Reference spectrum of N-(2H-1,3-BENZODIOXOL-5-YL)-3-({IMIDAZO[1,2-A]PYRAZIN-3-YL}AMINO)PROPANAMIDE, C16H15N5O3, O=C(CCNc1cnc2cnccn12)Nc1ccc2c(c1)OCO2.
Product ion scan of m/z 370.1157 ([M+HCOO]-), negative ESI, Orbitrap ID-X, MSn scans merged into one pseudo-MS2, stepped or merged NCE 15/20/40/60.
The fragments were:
HIGH, 30-100%: 324.110 [C16H14N5O3-] 136.040 [C7H6NO2-] 178.051 [C9H8NO3-] 41.003 [C2HO-] | MID, 5-30%: 108.045 [C6H6NO-] 95.014 134.025 [C7H4NO2-] 65.998 [C3NO-] 107.038 [C6H5NO-] | LOW, 0-5%: 150.056 [C8H8NO2-] 93.035 [C6H5O-] 149.048 [C8H7NO2-] 106.030 [C6H4NO-] 90.035 [C6H4N-] 66.035 161.083 [C8H9N4-]
